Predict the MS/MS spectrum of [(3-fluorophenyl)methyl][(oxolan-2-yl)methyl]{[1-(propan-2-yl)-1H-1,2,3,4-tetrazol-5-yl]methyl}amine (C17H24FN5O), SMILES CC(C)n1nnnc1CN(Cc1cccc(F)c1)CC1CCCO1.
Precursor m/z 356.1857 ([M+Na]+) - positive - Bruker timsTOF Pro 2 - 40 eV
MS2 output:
222.1295, 100
109.0453, 63
178.1027, 19
224.0905, 15
127.0364, 11
164.1085, 10
318.1329, 7
204.1290, 4
CCS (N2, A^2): 182.9
